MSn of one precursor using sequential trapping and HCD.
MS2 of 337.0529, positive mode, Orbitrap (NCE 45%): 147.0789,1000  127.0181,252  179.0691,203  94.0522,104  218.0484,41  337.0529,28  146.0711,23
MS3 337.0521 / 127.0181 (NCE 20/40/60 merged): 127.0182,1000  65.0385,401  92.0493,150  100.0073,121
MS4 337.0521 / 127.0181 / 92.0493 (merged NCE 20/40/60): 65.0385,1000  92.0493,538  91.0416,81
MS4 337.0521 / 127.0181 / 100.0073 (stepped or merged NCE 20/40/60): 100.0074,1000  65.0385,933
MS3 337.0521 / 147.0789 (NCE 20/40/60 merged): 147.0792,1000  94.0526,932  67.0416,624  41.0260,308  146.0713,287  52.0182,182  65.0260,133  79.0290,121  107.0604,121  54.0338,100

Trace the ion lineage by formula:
C14H14ClN4O2S+, minus C6H5ClNO2S gives C8H9N3+
{"adduct": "[M+H]+", "formula": "C14H13ClN4O2S", "smiles": "c1(Cl)ccc(NS(=O)(=O)c2ccc3nnc(CC)n3c2)cc1"}
